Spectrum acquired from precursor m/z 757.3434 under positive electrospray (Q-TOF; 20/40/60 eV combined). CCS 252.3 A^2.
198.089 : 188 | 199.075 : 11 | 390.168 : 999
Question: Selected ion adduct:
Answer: [2M+Na]+
Question: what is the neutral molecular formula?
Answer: C22H25NO4
Question: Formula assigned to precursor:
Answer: C44H50N2NaO8+
Question: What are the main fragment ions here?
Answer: 390.168 C22H25NNaO4+, 198.089 C11H13NNaO+
Question: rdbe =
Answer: 11
Question: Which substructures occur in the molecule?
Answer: carboxylic acid; amide; methoxy; benzene ring
Question: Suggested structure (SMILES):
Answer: COc1cccc(C(C)(CC(=O)O)NC(=O)C2CCCc3ccccc32)c1
